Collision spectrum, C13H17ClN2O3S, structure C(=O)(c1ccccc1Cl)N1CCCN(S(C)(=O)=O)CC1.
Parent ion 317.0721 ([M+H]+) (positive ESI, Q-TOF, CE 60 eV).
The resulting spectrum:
111.000 (100), 138.995 (42), 75.023 (18), 74.015 (6)
Collision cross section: 160.6
